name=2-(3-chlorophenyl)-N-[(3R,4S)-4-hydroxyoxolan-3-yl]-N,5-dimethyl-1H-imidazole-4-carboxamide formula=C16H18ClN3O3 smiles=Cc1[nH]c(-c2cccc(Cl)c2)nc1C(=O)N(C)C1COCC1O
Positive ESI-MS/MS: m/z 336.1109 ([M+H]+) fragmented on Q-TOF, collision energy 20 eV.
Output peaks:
- 100.0763 | 4,
- 118.0869 | 7,
- 219.0326 | 100,
- 237.0434 | 14,
- 336.1118 | 50
Collision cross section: 179.3
